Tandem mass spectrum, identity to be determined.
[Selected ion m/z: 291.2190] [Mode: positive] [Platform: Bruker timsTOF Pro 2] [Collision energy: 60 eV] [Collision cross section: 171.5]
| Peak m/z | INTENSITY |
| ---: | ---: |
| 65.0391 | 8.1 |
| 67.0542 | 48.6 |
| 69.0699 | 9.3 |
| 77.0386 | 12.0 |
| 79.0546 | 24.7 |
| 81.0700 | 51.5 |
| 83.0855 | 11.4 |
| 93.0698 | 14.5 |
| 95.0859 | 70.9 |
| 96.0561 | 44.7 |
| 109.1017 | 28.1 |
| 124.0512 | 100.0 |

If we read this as [M+H]+, the neutral should be 291.2190 - 1.0073 = 290.2117 Da.
8 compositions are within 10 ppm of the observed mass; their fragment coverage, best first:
C16H26N4O +3.7 ppm, 100%
C9H23FN10 +9.0 ppm, 74%
C13H27FN4O2 -0.3 ppm, 52%
C14H31N2O2P -2.0 ppm, 52%
C13H30N4OS -8.0 ppm, 52%
Since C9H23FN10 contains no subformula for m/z 124.0512, and C16H26N4O yields C5H6N3O+, the latter is preferred.
Highest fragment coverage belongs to C16H26N4O, which deviates by +3.7 ppm and has RDBE 6.
Fragment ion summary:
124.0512 C5H6N3O+, loss of C11H21N
109.1017 C8H13+, loss of C8H14N4O
96.0561 C4H6N3+, loss of C12H21NO
95.0859 C7H11+, loss of C9H16N4O
93.0698 C7H9+, loss of C9H18N4O
81.0700 C6H9+, loss of C10H18N4O
79.0546 C6H7+, loss of C10H20N4O
77.0386 C6H5+, loss of C10H22N4O
67.0542 C5H7+, loss of C11H20N4O
Pieces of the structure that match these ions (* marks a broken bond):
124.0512 *C(=O)Nc1ccn(C)n1
96.0561 *Nc1ccn(C)n1
95.0859 *C1(*)CCCCCC1
93.0698 *C1(*)CCCCCC1
Conclusion: N-(1-methyl-1H-pyrazol-3-yl)-2-azaspiro[5.6]dodecane-2-carboxamide, C16H26N4O, Cn1ccc(NC(=O)N2CCCC3(CCCCCC3)C2)n1.
